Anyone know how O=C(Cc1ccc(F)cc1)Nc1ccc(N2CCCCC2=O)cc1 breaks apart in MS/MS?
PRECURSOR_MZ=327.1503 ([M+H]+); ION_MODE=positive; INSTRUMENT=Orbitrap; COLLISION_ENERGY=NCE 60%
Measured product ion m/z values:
{{82.0649, 8} {107.0602, 15} {109.0447, 100} {121.0759, 9} {130.0650, 10} {134.0838, 8} {147.0916, 30} {191.1179, 60}}
